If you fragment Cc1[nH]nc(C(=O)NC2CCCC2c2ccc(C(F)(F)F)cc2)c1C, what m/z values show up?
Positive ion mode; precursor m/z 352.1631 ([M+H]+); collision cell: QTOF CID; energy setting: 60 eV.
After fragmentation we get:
major (30-100%): 123.056, 159.042 | moderate (5-30%): 109.046 | minor (0-5%): 95.061
